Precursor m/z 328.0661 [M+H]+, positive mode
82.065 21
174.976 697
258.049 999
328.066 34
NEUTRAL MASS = 327.0586
CANDIDATE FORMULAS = C14H12ClF2N3O2 (+0.7 ppm), C14H17NO4S2 (-3.3 ppm), C10H14FNO10 (-4.1 ppm), C14H9N5O5 (-4.7 ppm); 39 CHNOPSFCl formulas within 5 ppm
FORMULA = C14H12ClF2N3O2
RDBE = 9
SMILES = n1ocnc1C1CCCCN1C(=O)c1cc(F)c(Cl)cc1F
INSTRUMENT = Orbitrap ID-X
COLLISION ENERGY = NCE 20%
